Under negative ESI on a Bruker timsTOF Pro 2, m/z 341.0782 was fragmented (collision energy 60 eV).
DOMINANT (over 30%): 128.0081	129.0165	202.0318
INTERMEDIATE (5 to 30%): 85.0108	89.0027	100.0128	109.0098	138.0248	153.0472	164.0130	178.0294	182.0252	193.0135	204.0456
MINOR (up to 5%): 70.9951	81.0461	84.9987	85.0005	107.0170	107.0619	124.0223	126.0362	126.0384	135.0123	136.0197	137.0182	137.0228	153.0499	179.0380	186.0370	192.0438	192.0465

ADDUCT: [M-H]-
FORMULA: C15H16F2N2O3S
SMILES: c1(C(=O)N(C)Cc2csc(C(C)OC)n2)c(O)cc(F)cc1F
NAME: 2,4-difluoro-6-hydroxy-N-{[2-(1-methoxyethyl)-1,3-thiazol-4-yl]methyl}-N-methylbenzamide
